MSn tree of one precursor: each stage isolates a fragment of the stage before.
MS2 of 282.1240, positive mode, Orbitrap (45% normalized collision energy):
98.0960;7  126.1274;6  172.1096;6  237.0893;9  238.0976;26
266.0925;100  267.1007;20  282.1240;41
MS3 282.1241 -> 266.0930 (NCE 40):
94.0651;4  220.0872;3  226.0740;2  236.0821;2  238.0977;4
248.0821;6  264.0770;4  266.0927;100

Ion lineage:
C16H16N3O2+ -(CH4)-> C15H12N3O2+
By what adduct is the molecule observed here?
[M+H]+
Best-fit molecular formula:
C16H15N3O2
Structural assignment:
COc1cc2ncnc(Nc3ccccc3)c2cc1OC
